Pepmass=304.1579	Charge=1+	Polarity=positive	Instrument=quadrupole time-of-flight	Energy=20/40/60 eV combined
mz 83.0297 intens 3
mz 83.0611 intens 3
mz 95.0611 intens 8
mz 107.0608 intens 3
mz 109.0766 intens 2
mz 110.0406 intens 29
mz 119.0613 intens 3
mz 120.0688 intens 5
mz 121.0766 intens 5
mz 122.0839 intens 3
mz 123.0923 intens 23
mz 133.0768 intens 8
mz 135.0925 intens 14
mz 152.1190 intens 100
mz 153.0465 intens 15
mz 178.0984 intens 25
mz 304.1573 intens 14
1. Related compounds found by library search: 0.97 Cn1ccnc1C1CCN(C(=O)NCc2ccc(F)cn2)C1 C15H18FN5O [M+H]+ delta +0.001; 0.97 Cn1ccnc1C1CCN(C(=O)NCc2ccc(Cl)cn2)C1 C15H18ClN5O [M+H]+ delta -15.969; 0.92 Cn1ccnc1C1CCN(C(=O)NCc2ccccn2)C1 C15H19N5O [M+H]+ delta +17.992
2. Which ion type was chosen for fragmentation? [M+H]+
3. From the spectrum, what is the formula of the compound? C15H18FN5O
4. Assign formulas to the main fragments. 178.0984 C9H12N3O+, 153.0465 C7H6FN2O+, 110.0406 C6H5FN+
5. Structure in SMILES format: Cn1ccnc1C1CCN(C(=O)NCc2ncccc2F)C1
6. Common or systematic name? N-[(3-fluoropyridin-2-yl)methyl]-3-(1-methyl-1H-imidazol-2-yl)pyrrolidine-1-carboxamide
